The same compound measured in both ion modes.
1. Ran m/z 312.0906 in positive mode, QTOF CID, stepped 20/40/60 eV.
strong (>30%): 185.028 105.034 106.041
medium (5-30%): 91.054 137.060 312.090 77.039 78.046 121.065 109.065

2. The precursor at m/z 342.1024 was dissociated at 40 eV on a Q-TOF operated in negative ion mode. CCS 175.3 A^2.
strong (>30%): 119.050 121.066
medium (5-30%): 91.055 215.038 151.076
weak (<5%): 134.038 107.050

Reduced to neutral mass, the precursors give 343.1095 from 312.0906 as [M+H-CH3OH]+, 343.1097 from 342.1024 as [M-H]-.
Which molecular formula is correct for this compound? C15H21NO6S
What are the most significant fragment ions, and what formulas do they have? from the [M+H-CH3OH]+ precursor, 185.028 C8H9O3S+, 137.060 C8H9O2+, 106.041 C7H6O+, 105.034 C7H5O+, 91.054 C7H7+
Output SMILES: COCc1ccc(OC)c(S(=O)(=O)N2CCCCC2C(=O)O)c1
